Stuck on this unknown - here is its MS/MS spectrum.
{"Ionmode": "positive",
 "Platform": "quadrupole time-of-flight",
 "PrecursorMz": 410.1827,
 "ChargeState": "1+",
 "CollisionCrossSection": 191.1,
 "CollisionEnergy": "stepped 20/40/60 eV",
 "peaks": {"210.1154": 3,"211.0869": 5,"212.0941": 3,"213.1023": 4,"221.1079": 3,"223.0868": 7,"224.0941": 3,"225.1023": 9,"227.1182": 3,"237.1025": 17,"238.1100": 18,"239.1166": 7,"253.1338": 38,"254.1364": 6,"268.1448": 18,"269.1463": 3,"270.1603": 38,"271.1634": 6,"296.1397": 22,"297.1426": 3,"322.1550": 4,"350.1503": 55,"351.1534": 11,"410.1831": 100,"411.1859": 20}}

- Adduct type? [M+H]+
- Give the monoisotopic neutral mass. 409.1750
- Determine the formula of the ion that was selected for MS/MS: C21H24N5O4+
- Assigned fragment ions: 350.1503 C20H20N3O3+; 296.1397 C17H18N3O2+; 270.1603 C16H20N3O+; 268.1448 C16H18N3O+; 253.1338 C16H17N2O+
- Fragment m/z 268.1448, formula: C16H18N3O+
- What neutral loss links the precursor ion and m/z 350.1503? CH4N2O
- Which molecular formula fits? C21H23N5O4
- Unsaturation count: 13
- Substructures: amide; imide; methoxy; urea; benzene ring; piperidine; pyrimidine
- Any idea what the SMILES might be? C1CC(c2nccc(-c3ccccc3OC)n2)CCN1C(=O)CC1NC(=O)NC1=O
